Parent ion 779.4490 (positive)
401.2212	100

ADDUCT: [2M+Na]+
FORMULA: C24H30N2O2
INSTRUMENT: Bruker timsTOF Pro 2
COLLISION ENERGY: stepped 20/40/60 eV
CCS: 282.9
